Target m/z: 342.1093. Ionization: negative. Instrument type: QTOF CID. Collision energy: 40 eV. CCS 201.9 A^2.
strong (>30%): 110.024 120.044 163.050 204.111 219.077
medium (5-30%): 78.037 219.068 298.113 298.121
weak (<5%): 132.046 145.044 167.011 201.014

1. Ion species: [M-H]-
2. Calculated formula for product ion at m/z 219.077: C11H11N2O3-
3. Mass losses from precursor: CO2 (carbon dioxide) to 298.121
4. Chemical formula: C17H17N3O5
5. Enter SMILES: O=C(O)c1cccc(C(=O)NC2CCN(C(=O)c3ccoc3)CC2)n1
